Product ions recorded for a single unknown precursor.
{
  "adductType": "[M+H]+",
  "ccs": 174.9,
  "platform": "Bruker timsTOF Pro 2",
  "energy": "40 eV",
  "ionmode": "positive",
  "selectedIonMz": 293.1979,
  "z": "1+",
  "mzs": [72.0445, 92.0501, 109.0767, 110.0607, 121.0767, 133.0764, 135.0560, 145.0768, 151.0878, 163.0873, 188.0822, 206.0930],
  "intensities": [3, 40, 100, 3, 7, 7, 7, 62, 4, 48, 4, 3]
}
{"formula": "C15H24N4O2", "smiles": "Cc1ccc(NC(=O)CCNC(=O)NC(C)C(C)C)nc1", "name": "3-{[(3-methylbutan-2-yl)carbamoyl]amino}-N-(5-methylpyridin-2-yl)propanamide"}
